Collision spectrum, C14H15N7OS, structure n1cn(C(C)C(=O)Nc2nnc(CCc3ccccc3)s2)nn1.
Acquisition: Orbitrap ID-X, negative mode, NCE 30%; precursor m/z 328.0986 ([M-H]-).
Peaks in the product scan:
Tall: m/z 57.975	137.046	152.057	204.059 [C10H10N3S-]
Medium: m/z 41.014	67.030	72.986	300.091	328.098 [C14H14N7OS-]
Short: m/z 125.046 [C4H5N4O-]	126.997 [C4H3N2OS-]
